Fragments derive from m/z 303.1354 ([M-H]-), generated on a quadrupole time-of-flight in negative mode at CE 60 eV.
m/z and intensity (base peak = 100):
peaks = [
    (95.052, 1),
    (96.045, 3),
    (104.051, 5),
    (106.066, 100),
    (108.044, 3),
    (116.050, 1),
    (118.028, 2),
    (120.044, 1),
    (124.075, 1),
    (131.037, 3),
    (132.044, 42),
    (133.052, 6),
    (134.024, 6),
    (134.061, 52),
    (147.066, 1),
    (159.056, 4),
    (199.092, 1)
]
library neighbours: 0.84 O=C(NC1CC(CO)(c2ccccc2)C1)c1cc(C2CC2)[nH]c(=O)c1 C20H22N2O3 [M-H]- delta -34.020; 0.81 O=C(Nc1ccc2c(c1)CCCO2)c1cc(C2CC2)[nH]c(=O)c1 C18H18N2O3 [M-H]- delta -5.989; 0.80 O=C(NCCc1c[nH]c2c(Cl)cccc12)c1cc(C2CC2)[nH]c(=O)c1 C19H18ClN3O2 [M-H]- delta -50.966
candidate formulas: C16H20N2O4 (+1.2 ppm), C14H25O5P (-4.2 ppm), C16H23ClF2O (+7.0 ppm), C15H23F2O2P (+7.6 ppm); 29 CHNOPSFCl formulas within 10 ppm
formula: C16H20N2O4
precursor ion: C16H19N2O4-
fragments: 159.056 C9H7N2O-, 134.061 C8H8NO-, 134.024 C7H4NO2-, 132.044 C8H6NO-, 106.066 C7H8N-, 104.051 C7H6N-, 96.045 C5H6NO-
smiles: O=C(O)CC1CCN(C(=O)c2cc(C3CC3)[nH]c(=O)c2)CC1
